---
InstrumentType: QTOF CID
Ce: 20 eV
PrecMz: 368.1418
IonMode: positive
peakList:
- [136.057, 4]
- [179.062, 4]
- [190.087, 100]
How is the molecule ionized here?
[M+H]+
Which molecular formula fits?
C20H18FN3O3
Formula, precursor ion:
C20H19FN3O3+
Structure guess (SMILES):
CC(NC(=O)c1cc2cc(F)ccc2[nH]1)c1cccc(N2CCOC2=O)c1
